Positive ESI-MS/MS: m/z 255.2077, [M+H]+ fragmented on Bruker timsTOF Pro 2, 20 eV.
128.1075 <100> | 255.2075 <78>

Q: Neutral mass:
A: 254.1994
Q: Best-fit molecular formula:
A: C14H26N2O2
Q: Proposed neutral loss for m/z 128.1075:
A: C7H13NO
Q: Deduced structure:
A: CC(C(=O)NC1CCCCC1)N1CCC(CO)C1
